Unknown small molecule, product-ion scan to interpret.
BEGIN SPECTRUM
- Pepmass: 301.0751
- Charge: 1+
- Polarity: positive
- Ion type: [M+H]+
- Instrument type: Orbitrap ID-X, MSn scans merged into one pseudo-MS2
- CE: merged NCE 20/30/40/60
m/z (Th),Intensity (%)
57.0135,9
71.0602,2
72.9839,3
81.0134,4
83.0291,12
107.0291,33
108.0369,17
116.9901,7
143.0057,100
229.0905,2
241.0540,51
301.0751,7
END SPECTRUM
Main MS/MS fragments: 241.0540 C11H11ClFN2O+, 143.0057 C7H5ClF+, 107.0291 C7H4F+. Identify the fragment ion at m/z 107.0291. C7H4F+. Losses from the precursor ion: C2H4O2 (acetic acid) to 241.0540. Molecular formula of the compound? C13H14ClFN2O3. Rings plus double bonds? 7. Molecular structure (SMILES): O=C(O)CC1C(=O)NCCN1Cc1ccc(F)cc1Cl.
